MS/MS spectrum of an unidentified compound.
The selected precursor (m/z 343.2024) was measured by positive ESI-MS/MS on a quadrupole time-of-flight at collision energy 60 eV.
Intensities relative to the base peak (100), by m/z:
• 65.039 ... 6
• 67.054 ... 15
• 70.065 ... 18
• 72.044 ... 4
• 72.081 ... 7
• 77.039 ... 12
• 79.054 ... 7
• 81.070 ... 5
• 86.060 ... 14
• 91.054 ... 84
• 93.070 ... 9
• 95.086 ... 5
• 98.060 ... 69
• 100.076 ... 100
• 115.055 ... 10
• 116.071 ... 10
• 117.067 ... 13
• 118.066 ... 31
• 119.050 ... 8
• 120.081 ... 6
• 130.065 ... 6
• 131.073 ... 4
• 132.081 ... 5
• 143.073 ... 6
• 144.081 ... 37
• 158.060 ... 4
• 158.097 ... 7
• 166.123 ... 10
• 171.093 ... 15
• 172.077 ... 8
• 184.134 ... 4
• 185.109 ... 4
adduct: [M+H]+
formula: C20H26N2O3
name: 2-(4-{[3-(4-methylphenyl)-1,2-oxazol-5-yl]methyl}morpholin-3-yl)cyclopentan-1-ol
smiles: Cc1ccc(-c2cc(CN3CCOCC3C3CCCC3O)on2)cc1
